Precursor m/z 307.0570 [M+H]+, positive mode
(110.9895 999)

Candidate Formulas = C7H16Cl2N4O5 (-0.2 ppm), C14H14N2O2S2 (+0.2 ppm), C22H10S (-2.0 ppm); 37 CHNOPSFCl formulas within 5 ppm
Formula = C14H14N2O2S2
Groups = amide; piperazine; thiophene
Smiles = O=C(c1cccs1)N1CCN(C(=O)c2cccs2)CC1
Instrument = Orbitrap ID-X
Collision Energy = 30% (normalized)
